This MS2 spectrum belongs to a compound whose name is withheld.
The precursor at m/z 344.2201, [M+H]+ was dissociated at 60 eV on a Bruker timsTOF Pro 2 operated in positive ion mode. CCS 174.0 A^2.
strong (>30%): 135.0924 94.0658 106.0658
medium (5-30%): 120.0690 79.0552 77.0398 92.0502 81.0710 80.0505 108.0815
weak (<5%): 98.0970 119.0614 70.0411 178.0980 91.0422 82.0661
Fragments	135.0924 C8H11N2+, 120.0690 C7H8N2+, 106.0658 C7H8N+, 94.0658 C6H8N+, 79.0552 C6H7+
Formula	C17H25N7O
Rdbe	9
Groups	urea; pyridine; piperidine
Smiles	CN(C)c1cccc(CNC(=O)N2CCC(Cn3cncn3)CC2)n1
